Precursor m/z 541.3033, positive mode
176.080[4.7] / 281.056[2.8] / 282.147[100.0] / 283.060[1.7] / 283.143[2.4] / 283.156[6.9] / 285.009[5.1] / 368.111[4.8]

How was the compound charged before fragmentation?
[2M+Na]+
Molecular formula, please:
C16H21NO2
Q: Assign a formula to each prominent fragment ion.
282.147 C16H21NNaO2+, 176.080 C9H13NaO2+
2D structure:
O=C(C1CCCc2ccccc21)N1CCC(O)CC1
Which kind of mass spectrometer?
Bruker timsTOF Pro 2
CE:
40 eV
Collision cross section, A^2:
227.9
